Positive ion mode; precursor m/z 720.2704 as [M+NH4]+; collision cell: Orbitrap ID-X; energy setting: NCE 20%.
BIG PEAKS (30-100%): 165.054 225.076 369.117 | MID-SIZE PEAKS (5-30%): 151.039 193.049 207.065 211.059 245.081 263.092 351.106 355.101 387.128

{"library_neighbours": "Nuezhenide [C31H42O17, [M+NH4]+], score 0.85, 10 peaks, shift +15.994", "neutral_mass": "702.2371", "formula": "C31H42O18", "fragments": "369.117 C17H21O9+; 225.076 C11H13O5+; 165.054 C9H9O3+", "np_class": "Terpenoids > Monoterpenoids", "groups": "ester; phenol; alcohol; methoxy; glycoside; benzene ring", "smiles": "CC=C1C(OC2OC(CO)C(O)C(O)C2O)OC=C(C(=O)OC)C1CC(=O)OCC1OC(OCCc2ccc(O)c(O)c2)C(O)C(O)C1O", "name": "Neonuezhenide"}
